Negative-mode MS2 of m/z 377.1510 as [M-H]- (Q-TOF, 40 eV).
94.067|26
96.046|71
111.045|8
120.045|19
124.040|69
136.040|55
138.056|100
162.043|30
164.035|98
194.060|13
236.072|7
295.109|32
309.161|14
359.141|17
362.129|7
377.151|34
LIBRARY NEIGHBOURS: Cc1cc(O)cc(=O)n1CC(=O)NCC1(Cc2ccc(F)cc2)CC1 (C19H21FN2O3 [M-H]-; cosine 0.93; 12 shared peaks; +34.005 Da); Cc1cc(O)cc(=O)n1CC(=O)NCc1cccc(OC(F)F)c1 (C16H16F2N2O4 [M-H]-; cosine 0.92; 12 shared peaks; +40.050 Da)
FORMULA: C22H22N2O4
FRAGMENTS: 164.035 C8H6NO3-; 138.056 C7H8NO2-; 96.046 C5H6NO-
SMILES: COc1ccc(-c2ccc(CNC(=O)Cn3c(C)cc(O)cc3=O)cc2)cc1
